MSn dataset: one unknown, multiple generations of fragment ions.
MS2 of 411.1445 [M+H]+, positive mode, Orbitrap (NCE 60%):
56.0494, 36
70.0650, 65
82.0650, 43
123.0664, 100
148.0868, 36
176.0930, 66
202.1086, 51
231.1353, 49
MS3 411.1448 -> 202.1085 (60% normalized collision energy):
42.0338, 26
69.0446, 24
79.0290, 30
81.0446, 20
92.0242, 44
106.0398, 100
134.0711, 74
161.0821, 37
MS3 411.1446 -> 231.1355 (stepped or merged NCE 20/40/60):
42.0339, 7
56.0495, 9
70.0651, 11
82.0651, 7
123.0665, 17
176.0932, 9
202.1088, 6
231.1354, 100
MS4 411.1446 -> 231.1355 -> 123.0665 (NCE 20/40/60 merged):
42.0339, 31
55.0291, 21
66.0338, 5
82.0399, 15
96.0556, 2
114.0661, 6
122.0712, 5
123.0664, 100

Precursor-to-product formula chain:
C19H20ClN8O+ -(C9H8ClN3O)-> C10H12N5+
C19H20ClN8O+ -(C8H5ClN2O)-> C11H15N6+
Formula: C19H19ClN8O
Smiles: Cc1nc2cncc(N3CCN(Cc4nc5ccc(Cl)cc5c(=O)[nH]4)CC3)n2n1
